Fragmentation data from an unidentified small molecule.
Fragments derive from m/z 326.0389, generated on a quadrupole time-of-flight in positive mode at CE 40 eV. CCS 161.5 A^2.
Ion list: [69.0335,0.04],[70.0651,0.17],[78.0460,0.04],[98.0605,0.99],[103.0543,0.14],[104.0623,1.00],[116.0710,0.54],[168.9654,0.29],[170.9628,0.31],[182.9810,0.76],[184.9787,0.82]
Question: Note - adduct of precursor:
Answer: [M+H]+
Question: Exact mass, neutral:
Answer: 325.0314
Question: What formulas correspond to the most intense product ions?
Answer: 182.9810 C8H8Br+, 104.0623 C8H8+, 98.0605 C5H8NO+
Question: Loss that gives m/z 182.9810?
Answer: C6H9NO3
Question: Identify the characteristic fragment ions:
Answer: 70.0651 = pyrrolinium (proline/pyrrolidine immonium)
Question: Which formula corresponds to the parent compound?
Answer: C14H16BrNO3
Question: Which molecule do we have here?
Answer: 1-[3-(2-bromophenyl)propanoyl]pyrrolidine-3-carboxylic acid
Question: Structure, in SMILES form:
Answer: O=C(CCc1ccccc1Br)N1CCC(C(=O)O)C1
